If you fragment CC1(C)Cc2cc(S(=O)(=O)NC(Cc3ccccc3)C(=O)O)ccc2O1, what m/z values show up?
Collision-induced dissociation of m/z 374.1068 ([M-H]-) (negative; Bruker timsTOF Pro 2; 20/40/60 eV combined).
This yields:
147.045 <3%>, 147.081 <16%>, 211.044 <100%>, 226.055 <28%>, 374.107 <80%>
